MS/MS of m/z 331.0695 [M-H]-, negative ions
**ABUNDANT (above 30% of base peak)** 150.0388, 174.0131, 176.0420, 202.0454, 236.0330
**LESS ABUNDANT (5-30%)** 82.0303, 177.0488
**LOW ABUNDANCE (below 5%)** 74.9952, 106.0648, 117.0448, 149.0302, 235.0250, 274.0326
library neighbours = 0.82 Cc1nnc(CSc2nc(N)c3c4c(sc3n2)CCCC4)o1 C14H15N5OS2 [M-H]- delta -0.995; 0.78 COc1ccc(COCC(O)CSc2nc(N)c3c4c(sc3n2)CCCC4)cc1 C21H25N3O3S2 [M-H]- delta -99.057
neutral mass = 332.0766
formula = C15H16N4OS2
precursor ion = C15H15N4OS2-
fragments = 236.0330 C10H10N3S2-, 202.0454 C10H8N3S-, 176.0420 C9H8N2S-, 174.0131 C8H4N3S-, 82.0303 C4H4NO-
groups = thioether, thiophene, pyrimidine
smiles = Cc1cc(CSc2nc(N)c3c4c(sc3n2)CCCC4)no1
instrument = Bruker timsTOF Pro 2
collision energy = 40 eV
ccs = 180.5
